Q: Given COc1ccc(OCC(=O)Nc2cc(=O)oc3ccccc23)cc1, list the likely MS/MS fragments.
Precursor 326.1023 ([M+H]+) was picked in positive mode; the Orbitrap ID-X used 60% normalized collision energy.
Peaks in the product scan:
"mass/charge","Abund","ion"
"91.054","13","C7H7+"
"95.049","17","C6H7O+"
"107.049","12","C7H7O+"
"109.028","15","C6H5O2+"
"109.064","25","C7H9O+"
"124.052","24","C7H8O2+"
"125.059","13","C7H9O2+"
"137.059","11","C8H9O2+"
"146.060","14","C9H8NO+"
"162.055","27","C9H8NO2+"
"174.055","58","C10H8NO2+"
"202.050","100","C11H8NO3+"
